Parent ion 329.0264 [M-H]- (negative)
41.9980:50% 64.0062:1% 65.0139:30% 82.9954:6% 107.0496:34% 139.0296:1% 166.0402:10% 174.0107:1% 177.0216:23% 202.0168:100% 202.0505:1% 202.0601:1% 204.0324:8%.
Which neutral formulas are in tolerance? C15H11ClN4OS (-1.6 ppm), C12H14N2O5S2 (-2.2 ppm), C8H8ClFN10S (+3.1 ppm); 53 CHNOPSFCl formulas within 5 ppm
Deduce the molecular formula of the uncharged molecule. C15H11ClN4OS
Annotate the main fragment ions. 204.0324 C10H7ClN3-, 202.0168 C10H5ClN3-, 82.9954 C4H3S-, 65.0139 C3HN2-, 41.9980 CNO-
Which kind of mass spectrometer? Orbitrap ID-X
Which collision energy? NCE 60%
